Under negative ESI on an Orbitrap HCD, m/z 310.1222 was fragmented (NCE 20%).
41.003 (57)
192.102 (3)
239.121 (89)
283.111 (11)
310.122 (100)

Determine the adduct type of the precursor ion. [M-H]-
Predicted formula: C14H21N3O3S
Structure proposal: O=C(NCC1(N2CCOCC2)CCSCC1)c1ccno1
